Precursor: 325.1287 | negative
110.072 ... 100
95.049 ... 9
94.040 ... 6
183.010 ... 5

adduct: [M-H]-
formula: C15H17F3N4O
precursor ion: C15H16F3N4O-
fragments: 110.072 C5H8N3-; 94.040 C4H4N3-
smiles: CC(C)c1nncn1CCNC(=O)c1ccc(C(F)(F)F)cc1
name: N-{2-[3-(propan-2-yl)-4H-1,2,4-triazol-4-yl]ethyl}-4-(trifluoromethyl)benzamide
instrument: Bruker timsTOF Pro 2
collision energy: 40 eV
ccs: 187.2
